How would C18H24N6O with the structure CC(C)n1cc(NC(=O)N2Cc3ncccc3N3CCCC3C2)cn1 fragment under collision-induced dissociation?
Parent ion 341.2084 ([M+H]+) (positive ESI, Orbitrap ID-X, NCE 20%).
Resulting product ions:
190.134 100
341.208 34
216.113 21
152.082 8
